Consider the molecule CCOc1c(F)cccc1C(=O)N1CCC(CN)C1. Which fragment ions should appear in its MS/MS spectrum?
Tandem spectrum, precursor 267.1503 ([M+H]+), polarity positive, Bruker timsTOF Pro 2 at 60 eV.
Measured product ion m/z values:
<mz_values>83.0299 91.0550 95.0298 101.0393 109.0452 111.0249 139.0215 149.0408</mz_values>
<intensity_values>100 8 3 4 7 32 71 7</intensity_values>
CCS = 157.6
